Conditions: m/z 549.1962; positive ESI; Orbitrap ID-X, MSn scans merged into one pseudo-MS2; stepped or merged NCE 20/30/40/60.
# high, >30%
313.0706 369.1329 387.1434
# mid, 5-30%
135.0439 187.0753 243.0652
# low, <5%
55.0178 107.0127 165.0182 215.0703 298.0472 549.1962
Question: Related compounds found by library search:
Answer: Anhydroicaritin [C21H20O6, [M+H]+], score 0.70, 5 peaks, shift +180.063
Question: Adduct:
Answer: [M+H]+
Question: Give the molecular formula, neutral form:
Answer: C27H32O12
Question: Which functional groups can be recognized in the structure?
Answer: phenol; alcohol; methoxy; glycoside; benzene ring
Question: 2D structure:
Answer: C(Cc1c(OC2OC(CO)C(O)C(O)C2O)cc(O)c2c(=O)c(O)c(-c3ccc(OC)cc3)oc12)C(C)(C)O
Question: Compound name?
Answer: Maohuoside A
